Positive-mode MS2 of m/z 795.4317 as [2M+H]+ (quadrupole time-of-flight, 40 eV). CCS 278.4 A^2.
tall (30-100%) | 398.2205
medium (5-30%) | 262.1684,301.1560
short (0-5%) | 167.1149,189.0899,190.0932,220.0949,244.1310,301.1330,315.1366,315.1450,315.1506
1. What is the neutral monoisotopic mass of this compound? 397.2114
2. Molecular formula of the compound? C21H27N5O3
3. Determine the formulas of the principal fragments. 398.2205 C21H28N5O3+; 315.1450 C16H19N4O3+; 262.1684 C13H20N5O+
4. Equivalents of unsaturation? 11
5. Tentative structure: Cc1c(C(=O)N2CCCC2c2cccc3c2OCCO3)nnn1C1CCNCC1
6. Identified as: 4-{4-[2-(2,3-dihydro-1,4-benzodioxin-5-yl)pyrrolidine-1-carbonyl]-5-methyl-1H-1,2,3-triazol-1-yl}piperidine
